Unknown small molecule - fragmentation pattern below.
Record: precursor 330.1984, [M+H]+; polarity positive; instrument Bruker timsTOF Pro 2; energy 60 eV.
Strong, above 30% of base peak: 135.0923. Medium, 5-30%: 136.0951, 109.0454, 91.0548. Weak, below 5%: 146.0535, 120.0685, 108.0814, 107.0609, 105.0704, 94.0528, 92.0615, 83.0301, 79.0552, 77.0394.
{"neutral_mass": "329.1903", "precursor_ion": "C19H25FN3O+", "diagnostic_ions": "109.0454 = fluorobenzyl, 91.0548 = benzyl/tropylium", "formula": "C19H24FN3O", "smiles": "CC(CC(=O)NCc1cc2n(n1)CCCC2)Cc1cccc(F)c1"}
